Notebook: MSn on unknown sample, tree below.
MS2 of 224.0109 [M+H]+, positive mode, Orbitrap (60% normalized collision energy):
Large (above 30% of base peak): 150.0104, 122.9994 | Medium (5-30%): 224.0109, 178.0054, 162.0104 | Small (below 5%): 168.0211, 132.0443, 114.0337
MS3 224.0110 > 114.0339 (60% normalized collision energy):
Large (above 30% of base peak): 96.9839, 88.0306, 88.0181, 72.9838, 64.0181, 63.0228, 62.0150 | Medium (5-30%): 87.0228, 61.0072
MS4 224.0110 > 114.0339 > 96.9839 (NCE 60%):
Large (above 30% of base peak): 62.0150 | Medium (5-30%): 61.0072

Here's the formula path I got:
C10H7ClNO3+ -(C2H3ClO3)-> C8H4N+
Q: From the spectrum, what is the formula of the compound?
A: C10H6ClNO3
Q: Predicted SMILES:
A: O=C(O)c1c[nH]c2ccc(Cl)cc2c1=O
